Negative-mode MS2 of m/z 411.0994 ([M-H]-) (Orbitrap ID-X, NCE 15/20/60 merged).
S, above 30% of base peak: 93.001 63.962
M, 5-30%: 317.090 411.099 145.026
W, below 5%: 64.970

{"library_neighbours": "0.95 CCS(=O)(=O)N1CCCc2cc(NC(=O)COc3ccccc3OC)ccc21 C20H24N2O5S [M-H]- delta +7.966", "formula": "C19H19F3N2O3S", "precursor_ion": "C19H18F3N2O3S-", "fragments": "317.090 C17H12F3N2O-; 93.001 C2H5O2S-; 63.962 O2S-", "groups": "amide; aniline nitrogen; sulfonamide; benzene ring; trifluoromethyl", "smiles": "C1CCc2cc(NC(=O)c3ccccc3C(F)(F)F)ccc2N1S(=O)(=O)CC"}
